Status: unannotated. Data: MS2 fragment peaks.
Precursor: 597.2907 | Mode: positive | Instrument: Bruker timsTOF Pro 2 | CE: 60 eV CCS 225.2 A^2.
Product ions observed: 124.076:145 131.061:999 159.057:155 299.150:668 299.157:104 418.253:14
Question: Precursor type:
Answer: [2M+H]+
Question: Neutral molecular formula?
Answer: C16H18N4O2
Question: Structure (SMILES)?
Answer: Cc1noc(C)c1CCNC(=O)Cc1c[nH]c2ncccc12
